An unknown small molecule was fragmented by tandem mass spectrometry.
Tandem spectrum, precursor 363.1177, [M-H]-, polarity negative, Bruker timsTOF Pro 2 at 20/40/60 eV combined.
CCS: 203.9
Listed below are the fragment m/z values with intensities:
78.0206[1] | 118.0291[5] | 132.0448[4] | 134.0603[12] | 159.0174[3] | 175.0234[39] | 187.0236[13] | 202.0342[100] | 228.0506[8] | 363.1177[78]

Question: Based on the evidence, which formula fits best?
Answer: C16H15F3N6O
Question: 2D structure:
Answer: c1(N2CCN(c3ccc4nnc(C(F)(F)F)n4n3)CC2)ccccc1O
